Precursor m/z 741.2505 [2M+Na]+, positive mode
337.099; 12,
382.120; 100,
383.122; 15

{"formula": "C18H21N3O3S", "instrument": "Bruker timsTOF Pro 2", "collision_energy": "60 eV", "ccs": "285.9"}
